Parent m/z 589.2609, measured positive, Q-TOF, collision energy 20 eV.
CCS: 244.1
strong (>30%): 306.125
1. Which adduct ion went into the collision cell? [2M+Na]+
2. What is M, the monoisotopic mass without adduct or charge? 283.1354
3. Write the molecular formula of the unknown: C13H21N3O2S
